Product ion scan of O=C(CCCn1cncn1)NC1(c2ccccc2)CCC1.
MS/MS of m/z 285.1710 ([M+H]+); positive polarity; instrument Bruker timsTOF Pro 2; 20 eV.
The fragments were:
major (> 30 %): 86.061, 131.086. moderate (5–30 %): 155.094, 216.139. minor (≤ 5 %): 103.055, 285.171.
